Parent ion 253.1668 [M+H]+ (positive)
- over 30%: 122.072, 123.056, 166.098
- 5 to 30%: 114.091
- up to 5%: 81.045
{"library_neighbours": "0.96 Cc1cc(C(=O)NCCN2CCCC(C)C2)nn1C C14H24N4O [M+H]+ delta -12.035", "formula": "C12H20N4O2", "neutral_losses": "C4H9NO (morpholine) to 166.098", "smiles": "Cn1nc(C(=O)NCCN2CCOCC2)cc1C", "instrument": "Bruker timsTOF Pro 2", "collision_energy": "40 eV", "ccs": "159.7"}
